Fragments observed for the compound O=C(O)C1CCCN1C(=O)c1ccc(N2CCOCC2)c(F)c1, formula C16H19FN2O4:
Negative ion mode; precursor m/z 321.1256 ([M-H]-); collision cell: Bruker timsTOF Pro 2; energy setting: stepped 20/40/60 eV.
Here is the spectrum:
**large [30-100%]** 321.1261 [C16H18FN2O4-] / 180.0835 [C10H11FNO-] / 249.1051 [C13H14FN2O2-] / 277.1363 [C15H18FN2O2-]
**medium [5-30%]** 91.0195 / 160.0775 / 275.1215 [C15H16FN2O2-] / 247.0896 [C13H12FN2O2-] / 130.0663 [C9H8N-] / 96.0464 / 116.0508 [C8H6N-] / 257.1302
**small [0-5%]** 139.0199 / 199.0873 [C12H11N2O-] / 188.0712 [C11H10NO2-] / 208.0776 [C11H11FNO2-] / 75.0249 / 221.1101 [C12H14FN2O-] / 255.1141 [C15H15N2O2-]
Collision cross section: 183.5
